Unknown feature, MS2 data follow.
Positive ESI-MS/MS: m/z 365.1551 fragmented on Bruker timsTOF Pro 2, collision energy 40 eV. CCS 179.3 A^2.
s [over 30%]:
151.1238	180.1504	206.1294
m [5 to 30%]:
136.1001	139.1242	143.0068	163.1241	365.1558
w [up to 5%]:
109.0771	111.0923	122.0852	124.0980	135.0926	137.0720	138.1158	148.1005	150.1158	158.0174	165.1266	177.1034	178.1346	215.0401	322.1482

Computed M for [M+H]+: 365.1551 - 1.0073 = 364.1478
Of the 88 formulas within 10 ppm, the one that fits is C18H22ClFN4O (+3.3 ppm, RDBE 9).
Assigned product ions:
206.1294 C11H16N3O+, loss of C7H7ClFN
158.0174 C7H6ClFN+, loss of C11H17N3O
143.0068 C7H5ClF+, loss of C11H18N4O
139.1242 C8H15N2+, loss of C10H8ClFN2O
Structure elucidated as CC(C)c1nc2c(n1C)CCN(C(=O)NCc1ccc(F)c(Cl)c1)C2; its formula is C18H22ClFN4O.
